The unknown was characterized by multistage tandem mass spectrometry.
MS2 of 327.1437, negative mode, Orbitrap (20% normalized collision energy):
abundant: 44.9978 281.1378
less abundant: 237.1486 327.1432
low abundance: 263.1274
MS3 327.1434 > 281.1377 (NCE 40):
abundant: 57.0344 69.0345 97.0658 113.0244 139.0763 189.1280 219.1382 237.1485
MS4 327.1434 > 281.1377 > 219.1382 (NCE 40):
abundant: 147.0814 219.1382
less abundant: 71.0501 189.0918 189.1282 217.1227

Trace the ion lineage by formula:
C16H23O7- -(CH2O2)-> C15H21O5- -(CH2O3)-> C14H19O2-
Question: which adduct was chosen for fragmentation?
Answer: [M+HCOO]-
Question: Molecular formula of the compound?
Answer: C15H22O5
Question: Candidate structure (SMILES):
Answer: CC1(CO)CC2C(O)C3=C(CC(C)(O)C2C1)C(=O)OC3
Question: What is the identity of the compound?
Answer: Lactarorufin B
Question: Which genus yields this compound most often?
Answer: Lactarius
